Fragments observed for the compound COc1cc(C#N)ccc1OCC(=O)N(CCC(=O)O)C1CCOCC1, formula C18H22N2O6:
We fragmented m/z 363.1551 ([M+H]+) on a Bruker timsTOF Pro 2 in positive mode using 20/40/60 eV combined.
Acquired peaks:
Abundant [over 30%]	147.0323 162.0559 261.0874 279.0979
Less abundant [5 to 30%]	67.0548 83.0496 85.0652 112.0402 146.0243 179.0645 219.0772 221.0916 222.0701 224.0839 345.1448 363.1557
CCS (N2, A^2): 190.0
